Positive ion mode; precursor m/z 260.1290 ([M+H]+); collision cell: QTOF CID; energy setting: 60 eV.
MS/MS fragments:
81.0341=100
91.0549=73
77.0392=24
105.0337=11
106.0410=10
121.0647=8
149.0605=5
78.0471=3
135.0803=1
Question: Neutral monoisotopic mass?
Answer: 259.1208
Question: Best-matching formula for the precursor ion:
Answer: C15H18NO3+
Question: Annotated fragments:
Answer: 106.0410 C7H6O+; 105.0337 C7H5O+; 91.0549 C7H7+; 81.0341 C5H5O+; 77.0392 C6H5+
Question: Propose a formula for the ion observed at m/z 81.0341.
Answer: C5H5O+
Question: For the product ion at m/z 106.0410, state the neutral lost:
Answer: C8H12NO2
Question: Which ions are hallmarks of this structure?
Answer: 105.0337 = benzoyl, 77.0392 = phenyl
Question: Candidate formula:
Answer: C15H17NO3
Question: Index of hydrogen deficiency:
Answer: 8
Question: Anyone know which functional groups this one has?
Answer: amide, methoxy, benzene ring, furan
Question: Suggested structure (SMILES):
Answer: COc1cc(C(=O)N(C)Cc2ccco2)ccc1C
Question: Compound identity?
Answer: N-[(furan-2-yl)methyl]-3-methoxy-N,4-dimethylbenzamide
